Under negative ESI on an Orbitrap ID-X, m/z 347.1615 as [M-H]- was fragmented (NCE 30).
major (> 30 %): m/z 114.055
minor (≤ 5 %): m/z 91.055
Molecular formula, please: C18H24N2O5
Molecular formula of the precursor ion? C18H23N2O5-
What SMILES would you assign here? CC(NC(CCc1ccccc1)C(=O)O)C(=O)N1CCCC1C(=O)O
Identity: Enalaprilat
